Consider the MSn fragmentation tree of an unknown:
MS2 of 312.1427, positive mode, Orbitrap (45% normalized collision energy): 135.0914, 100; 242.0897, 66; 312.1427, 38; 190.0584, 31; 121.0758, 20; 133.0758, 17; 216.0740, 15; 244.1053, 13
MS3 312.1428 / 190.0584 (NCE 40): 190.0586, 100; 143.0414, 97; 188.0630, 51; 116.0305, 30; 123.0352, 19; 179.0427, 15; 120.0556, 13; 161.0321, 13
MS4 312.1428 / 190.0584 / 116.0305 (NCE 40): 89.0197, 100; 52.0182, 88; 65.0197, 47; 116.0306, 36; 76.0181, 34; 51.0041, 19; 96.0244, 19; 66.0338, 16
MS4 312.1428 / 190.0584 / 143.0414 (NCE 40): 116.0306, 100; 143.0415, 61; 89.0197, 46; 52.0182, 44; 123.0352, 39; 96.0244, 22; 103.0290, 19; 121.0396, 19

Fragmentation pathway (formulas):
C14H17F3N5+, minus C7H10N2 gives C7H7F3N3+, minus CH2FN gives C6H5F2N2+
Question: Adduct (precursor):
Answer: [M+H]+
Question: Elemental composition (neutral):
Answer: C14H16F3N5
Question: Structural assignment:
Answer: Cc1cc(C(F)(F)F)nc(N2CCC(c3ncc[nH]3)CC2)n1
